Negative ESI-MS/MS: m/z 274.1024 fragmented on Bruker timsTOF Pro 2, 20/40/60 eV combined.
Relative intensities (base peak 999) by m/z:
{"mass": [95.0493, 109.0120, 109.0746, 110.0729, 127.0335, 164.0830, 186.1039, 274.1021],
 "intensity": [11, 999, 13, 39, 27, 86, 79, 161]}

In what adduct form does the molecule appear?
[M-H]-
What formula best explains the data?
C14H17N3OS
Determine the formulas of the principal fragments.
164.0830 C8H10N3O-, 110.0729 C5H8N3-, 109.0120 C6H5S-
Which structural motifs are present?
amide; thioether; benzene ring; pyrazole
What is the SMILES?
Cc1cc(NC(=O)C(C)Sc2ccccc2)n(C)n1
Name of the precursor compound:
N-(1,3-dimethyl-1H-pyrazol-5-yl)-2-(phenylsulfanyl)propanamide
